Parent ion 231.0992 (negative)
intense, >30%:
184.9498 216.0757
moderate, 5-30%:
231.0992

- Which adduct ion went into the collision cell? [M-H]-
- Candidate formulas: C5H12F4N6 (+2.2 ppm), C9H16N2O5 (+2.4 ppm), C10H12N6O (-3.4 ppm), C12H15F3O (-4.4 ppm); 6 CHNOPSFCl formulas within 5 ppm
- Formula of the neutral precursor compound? C10H12N6O
- Instrument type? Orbitrap ID-X
- CE: NCE 20%
